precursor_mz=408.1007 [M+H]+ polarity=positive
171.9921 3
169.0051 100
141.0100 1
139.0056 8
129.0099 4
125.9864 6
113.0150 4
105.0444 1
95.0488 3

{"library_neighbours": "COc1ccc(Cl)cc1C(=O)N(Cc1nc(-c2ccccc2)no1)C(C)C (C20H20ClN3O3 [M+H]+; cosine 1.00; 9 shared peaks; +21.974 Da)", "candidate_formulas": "C20H19ClFNO5 (-0.4 ppm), C17H10F5N7 (+4.0 ppm), C15H22ClN3O6S (+4.0 ppm); 101 CHNOPSFCl formulas within 5 ppm", "formula": "C20H19ClFNO5", "precursor_ion": "C20H20ClFNO5+", "rdbe": "11", "smiles": "COC(=O)C1CC(Oc2ccccc2F)CN1C(=O)c1cc(Cl)ccc1OC", "instrument": "Orbitrap ID-X", "collision_energy": "60% (normalized)"}
